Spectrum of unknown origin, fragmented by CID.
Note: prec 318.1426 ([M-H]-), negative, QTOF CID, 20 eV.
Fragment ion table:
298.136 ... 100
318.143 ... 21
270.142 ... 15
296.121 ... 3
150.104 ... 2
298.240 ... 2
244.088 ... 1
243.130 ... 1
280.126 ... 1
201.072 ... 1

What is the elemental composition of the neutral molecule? C17H19F2N3O. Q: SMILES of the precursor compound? Cc1cnn(CC2CC2)c1NC(=O)CCc1cc(F)ccc1F.
